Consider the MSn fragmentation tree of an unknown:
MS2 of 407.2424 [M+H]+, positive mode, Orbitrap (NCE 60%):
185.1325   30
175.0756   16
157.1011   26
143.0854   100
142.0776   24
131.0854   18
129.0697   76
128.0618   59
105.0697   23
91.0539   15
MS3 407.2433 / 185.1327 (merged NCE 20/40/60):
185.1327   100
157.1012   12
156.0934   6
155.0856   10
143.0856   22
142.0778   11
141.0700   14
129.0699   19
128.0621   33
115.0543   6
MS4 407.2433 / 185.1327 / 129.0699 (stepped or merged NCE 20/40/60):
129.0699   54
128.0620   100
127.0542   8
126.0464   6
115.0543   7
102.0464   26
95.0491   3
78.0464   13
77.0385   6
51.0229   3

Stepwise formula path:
C23H35O6+, minus C9H18O6 gives C14H17+, minus C4H8 gives C10H9+
Formula	C23H34O6
Class	Lipids and lipid-like molecules > Prenol lipids > Terpene lactones
Smiles	C=C1C(=O)OC2CC(C)=C(C(C)CCCOC(C)=O)C(OC(=O)CC(C)CC)C12
